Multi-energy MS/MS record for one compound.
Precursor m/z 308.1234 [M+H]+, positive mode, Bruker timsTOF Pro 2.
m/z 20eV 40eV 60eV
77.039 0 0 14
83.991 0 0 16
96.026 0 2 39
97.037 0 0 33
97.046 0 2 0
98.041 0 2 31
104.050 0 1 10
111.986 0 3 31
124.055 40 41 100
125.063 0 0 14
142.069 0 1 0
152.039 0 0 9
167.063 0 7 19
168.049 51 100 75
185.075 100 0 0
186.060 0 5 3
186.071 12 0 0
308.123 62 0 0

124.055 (C7H7FN+) becomes the base peak at high energy, while 185.075 (C8H13N2OS+) holds that role at low energy.
Main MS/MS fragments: 185.075 C8H13N2OS+; 168.049 C8H10NOS+; 125.063 C7H8FN+; 124.055 C7H7FN+; 111.986 C4H2NOS+; 104.050 C7H6N+; 98.041 C5H5FN+; 96.026 C5H3FN+
Deduce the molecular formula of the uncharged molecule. C15H18FN3OS
Elucidated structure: C(C)(NC(=O)c1csc(C(C)(C)C)n1)c1cncc(F)c1
